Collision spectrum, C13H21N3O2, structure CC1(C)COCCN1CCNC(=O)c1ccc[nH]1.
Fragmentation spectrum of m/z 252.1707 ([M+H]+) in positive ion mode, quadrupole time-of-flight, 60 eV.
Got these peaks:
m/z,интенсивность
94.0290,1.00
66.0341,0.09
137.0708,0.07
